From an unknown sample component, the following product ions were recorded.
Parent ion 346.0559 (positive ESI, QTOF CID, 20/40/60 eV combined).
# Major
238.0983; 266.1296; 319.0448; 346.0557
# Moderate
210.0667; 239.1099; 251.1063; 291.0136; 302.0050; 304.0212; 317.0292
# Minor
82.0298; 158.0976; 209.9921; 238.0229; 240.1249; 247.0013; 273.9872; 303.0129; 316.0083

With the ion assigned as [M+H]+, the free molecule has mass 346.0559 - 1.0073 = 345.0486.
Elemental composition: C16H16BrN3O, +2.8 ppm, RDBE 10.
Fragment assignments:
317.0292 C15H14BrN2O+, loss of CH3N
302.0050 C14H11BrN2O+, loss of C2H6N
266.1296 C16H16N3O+, loss of hydrogen bromide (BrH)
251.1063 C15H13N3O+, loss of CH4Br
238.0983 C14H12N3O+, loss of C2H5Br
Cleavage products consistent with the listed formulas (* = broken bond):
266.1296 *c1cc(CC)c2c(c1)CCCN2C(=O)c1cncnc1
251.1063 *Cc1cc(*)cc2c1N(C(=O)c1cncnc1)CCC2
238.0983 *c1cc(*)c2c(c1)CCCN2C(=O)c1cncnc1
In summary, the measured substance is CCc1cc(Br)cc2c1N(C(=O)c1cncnc1)CCC2, of composition C16H16BrN3O.
